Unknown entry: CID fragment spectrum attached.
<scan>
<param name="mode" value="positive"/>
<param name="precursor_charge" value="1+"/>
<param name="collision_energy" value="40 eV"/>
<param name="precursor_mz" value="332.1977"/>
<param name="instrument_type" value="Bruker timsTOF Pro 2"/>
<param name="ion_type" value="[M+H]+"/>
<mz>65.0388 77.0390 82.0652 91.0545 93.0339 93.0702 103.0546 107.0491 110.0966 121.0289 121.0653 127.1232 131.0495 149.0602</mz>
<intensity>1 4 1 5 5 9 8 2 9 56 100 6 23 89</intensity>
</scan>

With [M+H]+ as the ion type, we get M = 332.1977 - 1.0073 = 331.1904.
Neutral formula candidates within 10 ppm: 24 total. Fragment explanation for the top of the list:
C11H25N9OS +0.4 ppm, 93%
C18H25N3O3 +2.5 ppm, 100%
C12H26N7O2P +5.6 ppm, 93%
C11H22FN9O2 +7.2 ppm, 93%
C13H23F2N7O -8.4 ppm, 93%
Formula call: C18H25N3O3 | +2.5 ppm | RDBE 8
Product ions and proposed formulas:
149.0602 C9H9O2+, loss of C9H17N3O
131.0495 C9H7O+, loss of C9H19N3O2
127.1232 C7H15N2+, loss of C11H11NO3
121.0653 C8H9O+, loss of C10H17N3O2
121.0289 C7H5O2+, loss of C11H21N3O
110.0966 C7H12N+, loss of C11H14N2O3
103.0546 C8H7+, loss of C10H19N3O3
93.0702 C7H9+, loss of C11H17N3O3
93.0339 C6H5O+, loss of C12H21N3O2
Output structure CCOc1ccccc1C(=O)NCC(=O)NC1CCN(C2CC2)C1, formula C18H25N3O3.
